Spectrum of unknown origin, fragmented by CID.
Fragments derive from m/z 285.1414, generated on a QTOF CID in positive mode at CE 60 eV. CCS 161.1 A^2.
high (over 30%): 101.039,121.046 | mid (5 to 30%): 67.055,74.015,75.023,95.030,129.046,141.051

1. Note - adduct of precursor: [M+H]+
2. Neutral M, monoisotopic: 284.1336
3. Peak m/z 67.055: C5H7+
4. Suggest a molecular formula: C14H18F2N2O2
5. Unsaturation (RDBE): 6
6. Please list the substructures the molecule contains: urea, benzene ring, aryl fluoride
7. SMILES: O=C(NCCc1cc(F)ccc1F)NCC1CCOC1
8. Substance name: 1-[2-(2,5-difluorophenyl)ethyl]-3-[(oxolan-3-yl)methyl]urea
